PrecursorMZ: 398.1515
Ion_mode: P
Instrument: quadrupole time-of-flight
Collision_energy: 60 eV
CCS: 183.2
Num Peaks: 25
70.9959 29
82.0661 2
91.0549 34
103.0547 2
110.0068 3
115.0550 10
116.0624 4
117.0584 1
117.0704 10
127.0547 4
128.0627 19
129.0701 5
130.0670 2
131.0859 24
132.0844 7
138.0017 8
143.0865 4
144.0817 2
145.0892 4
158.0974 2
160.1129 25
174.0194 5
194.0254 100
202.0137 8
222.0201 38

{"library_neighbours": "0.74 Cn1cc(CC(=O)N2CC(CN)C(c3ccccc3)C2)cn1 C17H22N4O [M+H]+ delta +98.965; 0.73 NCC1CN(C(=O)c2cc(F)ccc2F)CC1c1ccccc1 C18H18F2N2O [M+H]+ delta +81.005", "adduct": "[M+H]+", "candidate_formulas": "C15H28ClN3O5S (+1.0 ppm), C19H22F3N3OS (+1.7 ppm), C15H21FN7O3P (+3.7 ppm), C14H28F4NO3PS (-5.4 ppm), C17H24FN5OS2 (+9.0 ppm); 127 CHNOPSFCl formulas within 10 ppm", "formula": "C19H22F3N3OS", "smiles": "O=C(Cc1csc(CCC(F)(F)F)n1)NC1CNCCC1c1ccccc1"}
